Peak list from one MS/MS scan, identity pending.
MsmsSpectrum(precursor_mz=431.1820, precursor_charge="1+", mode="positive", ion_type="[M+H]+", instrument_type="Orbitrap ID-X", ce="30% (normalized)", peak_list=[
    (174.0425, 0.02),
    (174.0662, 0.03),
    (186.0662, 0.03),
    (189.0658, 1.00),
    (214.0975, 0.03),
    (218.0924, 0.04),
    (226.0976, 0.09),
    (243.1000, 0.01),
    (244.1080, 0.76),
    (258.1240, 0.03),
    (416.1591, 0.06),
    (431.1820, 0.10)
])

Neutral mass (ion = [M+H]+): 431.1820 - 1.0073 = 430.1747 Da.
Neutral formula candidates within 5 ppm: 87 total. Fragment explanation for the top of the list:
C18H23ClN10O +0.6 ppm, 100%
C17H23N10O2P +1.0 ppm, 100%
C23H22N6O3 -1.4 ppm, 100%
Parsimony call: C23H22N6O3 (-1.4 ppm, RDBE 16) beats C18H23ClN10O, which covers the fragments equally but needs more heteroatom kinds.
How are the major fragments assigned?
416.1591 C22H20N6O3+, loss of a methyl radical (CH3)
244.1080 C13H14N3O2+, loss of C10H9N3O
226.0976 C13H12N3O+, loss of C10H11N3O2
218.0924 C11H12N3O2+, loss of C12H11N3O
189.0658 C10H9N2O2+, loss of C13H14N4O
186.0662 C10H8N3O+, loss of C13H15N3O2
174.0662 C9H8N3O+, loss of C14H15N3O2
Annotation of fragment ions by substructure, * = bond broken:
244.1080 *C1CN(C(=O)c2ccc3c(OC)n(C)nc3c2)C1
189.0658 *C(=O)c1ccc2c(OC)n(C)nc2c1
186.0662 *Cn1nc(-c2cccnc2)ccc1=O
174.0662 *n1nc(-c2cccnc2)ccc1=O
Candidate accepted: COc1c2ccc(C(=O)N3CC(Cn4nc(-c5cccnc5)ccc4=O)C3)cc2nn1C, C23H22N6O3.
